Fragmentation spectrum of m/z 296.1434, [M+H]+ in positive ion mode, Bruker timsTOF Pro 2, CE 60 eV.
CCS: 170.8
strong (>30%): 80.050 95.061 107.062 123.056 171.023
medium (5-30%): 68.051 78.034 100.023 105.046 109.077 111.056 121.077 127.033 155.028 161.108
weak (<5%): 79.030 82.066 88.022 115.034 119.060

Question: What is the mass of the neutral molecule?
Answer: 295.1354
Question: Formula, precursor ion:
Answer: C14H22N3O2S+
Question: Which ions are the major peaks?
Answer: 155.028 C6H7N2OS+, 127.033 C5H7N2S+, 109.077 C6H9N2+, 107.062 C6H7N2+, 100.023 C4H6NS+, 95.061 C5H7N2+, 80.050 C5H6N+, 68.051 C4H6N+
Question: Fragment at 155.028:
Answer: C6H7N2OS+
Question: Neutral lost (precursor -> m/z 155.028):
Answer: C8H15NO
Question: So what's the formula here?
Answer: C14H21N3O2S
Question: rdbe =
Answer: 6
Question: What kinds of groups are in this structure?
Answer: sulfonamide; imidazole
Question: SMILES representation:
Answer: C1CCC1N(C1CCC1)S(=O)(=O)c1cnc2n1CCC2
Question: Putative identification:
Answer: N,N-dicyclobutyl-5H,6H,7H-pyrrolo[1,2-a]imidazole-3-sulfonamide
